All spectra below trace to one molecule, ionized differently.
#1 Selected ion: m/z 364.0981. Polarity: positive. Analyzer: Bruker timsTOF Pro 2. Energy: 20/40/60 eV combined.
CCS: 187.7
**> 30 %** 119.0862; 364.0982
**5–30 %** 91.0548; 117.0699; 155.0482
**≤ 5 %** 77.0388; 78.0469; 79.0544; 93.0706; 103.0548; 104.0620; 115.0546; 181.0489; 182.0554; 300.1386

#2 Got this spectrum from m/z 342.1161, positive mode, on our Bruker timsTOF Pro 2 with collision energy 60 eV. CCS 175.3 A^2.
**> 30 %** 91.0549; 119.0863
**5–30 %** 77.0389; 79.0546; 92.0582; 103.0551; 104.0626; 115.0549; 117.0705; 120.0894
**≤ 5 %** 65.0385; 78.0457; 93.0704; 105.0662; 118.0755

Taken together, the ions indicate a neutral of 341.1089 from 364.0981 as [M+Na]+; 341.1088 from 342.1161 as [M+H]+.
1. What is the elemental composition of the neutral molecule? C19H19NO3S
2. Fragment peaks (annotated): from the [M+H]+ precursor, 119.0863 C9H11+; 117.0705 C9H9+; 104.0626 C8H8+; 103.0551 C8H7+; 91.0549 C7H7+
3. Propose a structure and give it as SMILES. Cc1ccc(C)c(CS(=O)(=O)Cc2cc(-c3ccccc3)on2)c1
